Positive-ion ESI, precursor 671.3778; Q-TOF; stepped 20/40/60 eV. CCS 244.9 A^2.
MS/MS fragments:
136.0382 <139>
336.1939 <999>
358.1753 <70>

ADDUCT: [2M+H]+
NEUTRAL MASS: 335.1845
FORMULA: C17H25N3O4
SMILES: COc1ccc(C(=O)N2CCCN(C(=O)OCC(C)C)CC2)cn1
